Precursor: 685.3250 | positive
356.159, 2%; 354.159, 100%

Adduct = [2M+Na]+
Neutral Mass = 331.1685
Formula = C21H21N3O
Instrument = Bruker timsTOF Pro 2
Collision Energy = stepped 20/40/60 eV
Ccs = 268.8
